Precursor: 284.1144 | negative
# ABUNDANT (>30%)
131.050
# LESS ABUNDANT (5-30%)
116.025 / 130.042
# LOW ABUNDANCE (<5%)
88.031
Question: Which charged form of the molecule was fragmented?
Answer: [M-H]-
Question: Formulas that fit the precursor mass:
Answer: C9H15F4N5O (+1.4 ppm), C14H15N5O2 (-3.2 ppm), C12H20N3O3P (-8.9 ppm); 19 CHNOPSFCl formulas within 10 ppm
Question: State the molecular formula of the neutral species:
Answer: C14H15N5O2
Question: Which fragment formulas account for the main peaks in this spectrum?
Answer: 131.050 C9H7O-
Question: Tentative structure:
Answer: Cc1cccc2cc(C(=O)NCCCc3nn[nH]n3)oc12
Question: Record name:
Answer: 7-methyl-N-[3-(2H-1,2,3,4-tetrazol-5-yl)propyl]-1-benzofuran-2-carboxamide
Question: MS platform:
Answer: Bruker timsTOF Pro 2
Question: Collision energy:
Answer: 60 eV
Question: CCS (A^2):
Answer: 180.4
